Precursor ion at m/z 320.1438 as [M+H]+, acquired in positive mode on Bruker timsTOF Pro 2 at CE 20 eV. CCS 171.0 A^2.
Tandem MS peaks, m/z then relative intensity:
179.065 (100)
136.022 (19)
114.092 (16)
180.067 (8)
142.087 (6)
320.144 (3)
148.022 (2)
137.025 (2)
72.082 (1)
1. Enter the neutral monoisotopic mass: 319.1354
2. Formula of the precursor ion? C16H22N3O2S+
3. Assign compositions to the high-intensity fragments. 179.065 C9H11N2S+, 142.087 C7H12NO2+, 136.022 C7H6NS+, 114.092 C6H12NO+
4. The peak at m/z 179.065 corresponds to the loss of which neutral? C7H11NO2
5. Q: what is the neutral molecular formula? C16H21N3O2S
6. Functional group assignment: amide; benzene ring; thiazole
7. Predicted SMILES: CC(=O)NC(C(=O)N(C)Cc1nc2ccccc2s1)C(C)C
8. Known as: N-[(1,3-benzothiazol-2-yl)methyl]-2-acetamido-N,3-dimethylbutanamide
